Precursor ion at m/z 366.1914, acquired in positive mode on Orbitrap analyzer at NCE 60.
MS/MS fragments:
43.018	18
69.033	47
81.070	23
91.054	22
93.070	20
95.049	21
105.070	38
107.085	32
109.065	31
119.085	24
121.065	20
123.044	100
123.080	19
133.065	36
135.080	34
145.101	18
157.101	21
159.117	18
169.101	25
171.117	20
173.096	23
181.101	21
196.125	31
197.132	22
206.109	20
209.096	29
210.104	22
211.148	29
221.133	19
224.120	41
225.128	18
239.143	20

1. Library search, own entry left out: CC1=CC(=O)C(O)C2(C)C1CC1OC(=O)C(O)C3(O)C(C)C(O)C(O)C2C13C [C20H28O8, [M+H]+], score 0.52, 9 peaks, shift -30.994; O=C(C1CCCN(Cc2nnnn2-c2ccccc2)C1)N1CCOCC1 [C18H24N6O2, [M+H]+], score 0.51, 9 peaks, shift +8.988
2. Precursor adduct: [M+NH4]+
3. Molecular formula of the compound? C19H24O6
4. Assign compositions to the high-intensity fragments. 224.120 C16H16O+, 133.065 C9H9O+, 123.044 C7H7O2+, 105.070 C8H9+, 69.033 C4H5O+
5. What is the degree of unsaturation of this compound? 8
